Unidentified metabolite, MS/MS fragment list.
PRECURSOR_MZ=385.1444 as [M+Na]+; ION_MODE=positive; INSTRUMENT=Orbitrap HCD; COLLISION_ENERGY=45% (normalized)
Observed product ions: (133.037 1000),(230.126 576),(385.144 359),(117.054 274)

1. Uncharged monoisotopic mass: 362.1554
2. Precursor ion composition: C18H20F2N4NaO2+
3. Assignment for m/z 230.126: C11H17N3NaO+
4. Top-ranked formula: C18H20F2N4O2
5. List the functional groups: urea; benzene ring; piperidine; pyrimidine; aryl fluoride
6. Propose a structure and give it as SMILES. N1(C(=O)Nc2c(F)cccc2F)CCCC(COc2ncc(C)cn2)C1
